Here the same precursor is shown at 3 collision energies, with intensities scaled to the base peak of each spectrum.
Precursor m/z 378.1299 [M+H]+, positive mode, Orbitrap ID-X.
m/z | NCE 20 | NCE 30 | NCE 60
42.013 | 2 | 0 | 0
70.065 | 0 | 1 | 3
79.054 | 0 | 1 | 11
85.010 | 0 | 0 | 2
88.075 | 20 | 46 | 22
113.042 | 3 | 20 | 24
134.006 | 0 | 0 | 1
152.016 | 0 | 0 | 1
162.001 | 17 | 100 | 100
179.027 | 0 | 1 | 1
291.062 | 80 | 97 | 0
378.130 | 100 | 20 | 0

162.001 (C8H4NOS+) becomes the base peak at high energy, while 378.130 (C18H24N3O2S2+) holds that role at low energy.
1. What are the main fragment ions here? 291.062 C14H15N2OS2+; 162.001 C8H4NOS+; 113.042 C6H9S+; 88.075 C4H10NO+
2. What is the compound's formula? C18H23N3O2S2
3. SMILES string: O=C(NCC1(N2CCOCC2)CCSCC1)c1ccc2ncsc2c1
